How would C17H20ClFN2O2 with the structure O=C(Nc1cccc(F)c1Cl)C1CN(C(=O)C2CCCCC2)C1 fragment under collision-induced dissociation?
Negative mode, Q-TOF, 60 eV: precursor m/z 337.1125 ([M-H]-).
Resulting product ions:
108.026[5] C6H3FN-; 109.066[6] C7H9O-; 114.035[14] C8H4N-; 126.093[24] C7H12NO-; 139.113[24] C9H15O-;
144.001[100] C6H4ClFN-; 162.036[95] C9H5FNO-; 164.106[5]; 166.122[10]; 166.127[10];
168.002[27] C8H4ClFN-; 198.010[6]
